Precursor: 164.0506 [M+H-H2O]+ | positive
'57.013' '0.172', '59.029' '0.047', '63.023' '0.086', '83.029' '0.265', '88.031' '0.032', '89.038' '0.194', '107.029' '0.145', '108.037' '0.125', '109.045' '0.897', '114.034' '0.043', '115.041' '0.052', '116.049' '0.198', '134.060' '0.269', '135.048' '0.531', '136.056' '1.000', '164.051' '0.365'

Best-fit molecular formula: C9H8FNO2. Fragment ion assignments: 136.056 C8H7FN+; 135.048 C8H6FN+; 116.049 C8H6N+; 115.041 C8H5N+; 114.034 C8H4N+; 108.037 C7H5F+; 107.029 C7H4F+; 63.023 C5H3+. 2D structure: O=C(O)C1(c2ccc(F)cn2)CC1. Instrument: Orbitrap ID-X, MSn scans merged into one pseudo-MS2. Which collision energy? NCE 20/30/40/60 merged.
